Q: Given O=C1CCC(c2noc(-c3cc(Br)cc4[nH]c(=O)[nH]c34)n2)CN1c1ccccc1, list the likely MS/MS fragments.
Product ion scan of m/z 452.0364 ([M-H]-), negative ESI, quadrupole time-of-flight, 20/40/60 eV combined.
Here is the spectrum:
Big peaks (above 30% of base peak):
277.945 452.037 [C20H15BrN5O3-]
Mid-size peaks (5-30%):
78.920 [Br-] 209.943 225.042 [C11H5N4O2-] 234.939 251.942 289.995 315.972 [C13H7BrN3O2-] 372.110 [C20H14N5O3-]
Small peaks (below 5%):
127.018 [C9H3O-] 197.047 [C10H5N4O-]
CCS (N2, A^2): 206.0
